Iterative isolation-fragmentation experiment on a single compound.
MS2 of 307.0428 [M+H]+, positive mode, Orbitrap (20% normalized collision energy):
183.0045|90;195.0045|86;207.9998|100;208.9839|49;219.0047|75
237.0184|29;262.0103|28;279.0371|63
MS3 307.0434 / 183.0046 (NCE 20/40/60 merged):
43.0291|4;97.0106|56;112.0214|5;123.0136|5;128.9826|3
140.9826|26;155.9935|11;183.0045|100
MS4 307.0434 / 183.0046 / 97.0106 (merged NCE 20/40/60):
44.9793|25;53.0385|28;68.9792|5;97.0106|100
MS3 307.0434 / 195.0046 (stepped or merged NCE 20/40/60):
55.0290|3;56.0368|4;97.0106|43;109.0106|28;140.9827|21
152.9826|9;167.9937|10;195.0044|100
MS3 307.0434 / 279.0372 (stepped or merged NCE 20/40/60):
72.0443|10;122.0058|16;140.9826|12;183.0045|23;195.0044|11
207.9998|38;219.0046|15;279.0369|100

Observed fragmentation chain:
C11H11N6OS2+, minus C4H4N4O gives C7H7N2S2+
C11H11N6OS2+, minus C3H4N4O gives C8H7N2S2+
C11H11N6OS2+, minus N2 gives C11H11N4OS2+
Question: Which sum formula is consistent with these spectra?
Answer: C11H10N6OS2
Question: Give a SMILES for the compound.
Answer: O=C(CCn1cnnn1)Nc1nc(-c2cccs2)cs1
